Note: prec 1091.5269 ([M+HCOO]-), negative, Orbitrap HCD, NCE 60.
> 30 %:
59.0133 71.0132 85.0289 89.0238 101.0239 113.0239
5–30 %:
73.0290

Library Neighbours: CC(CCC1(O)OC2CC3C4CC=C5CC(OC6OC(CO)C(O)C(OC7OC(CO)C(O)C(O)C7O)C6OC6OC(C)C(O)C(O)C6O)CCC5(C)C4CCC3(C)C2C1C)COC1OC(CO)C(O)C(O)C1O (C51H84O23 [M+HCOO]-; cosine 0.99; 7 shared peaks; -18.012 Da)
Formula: C51H82O22
Fragments: 113.0239 C5H5O3-; 89.0238 C3H5O3-; 85.0289 C4H5O2-; 71.0132 C3H3O2-; 59.0133 C2H3O2-
Class: Lipids and lipid-like molecules > Steroids and steroid derivatives
Smiles: CC1CCC2(OC1)OC1CC3C4CC=C5CC(OC6OC(CO)C(OC7OC(CO)C(O)C(OC8OC(CO)C(O)C(O)C8O)C7O)C(O)C6OC6OC(C)C(O)C(O)C6O)CCC5(C)C4CCC3(C)C1C2C
Name: Zingiberen newsaponin
Main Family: Zygophyllaceae
